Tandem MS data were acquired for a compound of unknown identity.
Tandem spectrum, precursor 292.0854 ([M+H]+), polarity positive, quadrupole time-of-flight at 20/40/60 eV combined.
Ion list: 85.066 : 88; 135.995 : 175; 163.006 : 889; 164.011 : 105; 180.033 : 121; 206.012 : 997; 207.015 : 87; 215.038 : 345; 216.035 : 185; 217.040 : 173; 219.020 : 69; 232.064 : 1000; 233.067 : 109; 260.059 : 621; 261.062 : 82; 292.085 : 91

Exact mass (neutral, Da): 291.0775
Annotated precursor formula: C14H15ClN3O2+
Top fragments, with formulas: 260.059 C13H11ClN3O+, 232.064 C12H11ClN3+, 216.035 C11H7ClN3+, 206.012 C9H5ClN3O+, 180.033 C8H7ClN3+, 163.006 C8H4ClN2+, 85.066 C5H9O+
Assignment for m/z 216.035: C11H7ClN3+
Proposed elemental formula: C14H14ClN3O2
Which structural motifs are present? amide, methoxy, pyridine, aryl chloride
Substance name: N-(6-chloro-1,8-naphthyridin-2-yl)-2-cyclopropyl-2-methoxyacetamide
Can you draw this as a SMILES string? COC(C(=O)Nc1ccc2cc(Cl)cnc2n1)C1CC1
